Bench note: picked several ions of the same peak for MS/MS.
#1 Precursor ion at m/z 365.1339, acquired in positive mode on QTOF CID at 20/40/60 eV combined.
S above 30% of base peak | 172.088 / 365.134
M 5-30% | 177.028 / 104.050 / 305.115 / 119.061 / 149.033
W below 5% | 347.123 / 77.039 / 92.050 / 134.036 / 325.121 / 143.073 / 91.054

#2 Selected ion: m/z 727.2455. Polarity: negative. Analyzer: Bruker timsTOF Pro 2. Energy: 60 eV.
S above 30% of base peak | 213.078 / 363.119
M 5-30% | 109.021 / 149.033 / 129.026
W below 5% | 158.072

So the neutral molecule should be 364.1266 from 365.1339 as [M+H]+; 364.1264 from 727.2455 as [2M-H]-.
Formula	C16H15F3N6O
Fragments	from the [2M-H]- precursor, 213.078 C11H9N4O-, 129.026 C5H3F2N2-, 109.021 C5H2FN2-
Smiles	Cn1cc(C(F)(F)F)c(C(=O)NCCc2nc(-c3ccccc3)n[nH]2)n1
Name	1-methyl-N-[2-(3-phenyl-1H-1,2,4-triazol-5-yl)ethyl]-4-(trifluoromethyl)-1H-pyrazole-3-carboxamide
